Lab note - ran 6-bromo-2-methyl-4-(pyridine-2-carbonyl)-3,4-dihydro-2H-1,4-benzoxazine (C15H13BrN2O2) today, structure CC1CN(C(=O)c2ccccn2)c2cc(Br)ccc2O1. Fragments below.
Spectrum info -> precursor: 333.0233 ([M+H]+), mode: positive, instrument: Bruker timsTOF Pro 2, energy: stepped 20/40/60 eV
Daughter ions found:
78.0342 <100%>[C5H4N+] 96.0450 <2%> 106.0291 <39%>[C6H4NO+] 197.9557 <3%>[C7H5BrNO+] 211.0877 <6%>[C13H11N2O+] 253.0981 <21%>[C15H13N2O2+] 254.1056 <35%>[C15H14N2O2+] 333.0239 <77%>[C15H14BrN2O2+]
CCS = 165.5
